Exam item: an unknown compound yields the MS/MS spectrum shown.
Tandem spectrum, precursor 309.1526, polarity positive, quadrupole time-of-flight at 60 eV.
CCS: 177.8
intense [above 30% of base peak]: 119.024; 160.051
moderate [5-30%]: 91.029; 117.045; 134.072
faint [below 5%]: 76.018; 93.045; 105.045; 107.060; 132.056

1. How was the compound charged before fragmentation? [M+H]+
2. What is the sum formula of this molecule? C15H18F2N4O
3. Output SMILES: O=C(NCCC1CCC(F)(F)C1)Nc1ccc2nccn2c1
